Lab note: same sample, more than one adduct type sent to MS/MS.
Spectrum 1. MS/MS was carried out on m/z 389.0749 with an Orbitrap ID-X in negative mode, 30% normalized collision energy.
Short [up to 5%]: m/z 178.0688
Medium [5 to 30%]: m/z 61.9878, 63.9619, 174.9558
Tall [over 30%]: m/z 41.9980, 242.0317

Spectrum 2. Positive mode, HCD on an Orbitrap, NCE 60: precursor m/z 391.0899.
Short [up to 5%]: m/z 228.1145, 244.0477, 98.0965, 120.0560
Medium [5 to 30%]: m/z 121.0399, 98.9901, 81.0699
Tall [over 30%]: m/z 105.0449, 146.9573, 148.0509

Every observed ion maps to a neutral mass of 390.0822 from 389.0749 as [M-H]-; 390.0826 from 391.0899 as [M+H]+.
What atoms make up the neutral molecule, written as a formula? C17H18N4O3S2. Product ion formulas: from the [M-H]- precursor, 242.0317 C10H12NO2S2-, 63.9619 O2S-. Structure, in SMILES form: O=S(=O)(NC1(c2nc(-c3cccnc3)no2)CCCCC1)c1cccs1.
